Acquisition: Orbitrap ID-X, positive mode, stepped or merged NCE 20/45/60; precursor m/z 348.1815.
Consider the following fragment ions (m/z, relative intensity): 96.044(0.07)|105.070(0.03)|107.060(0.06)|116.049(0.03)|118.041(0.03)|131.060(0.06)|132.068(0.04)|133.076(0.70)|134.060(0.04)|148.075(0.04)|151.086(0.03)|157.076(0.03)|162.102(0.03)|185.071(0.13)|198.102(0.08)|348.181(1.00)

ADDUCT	[M+H]+
FORMULA	C20H21N5O
SMILES	CN(C(=O)c1ccc(Cn2ccnc2)cc1)C1CN(c2ccccn2)C1
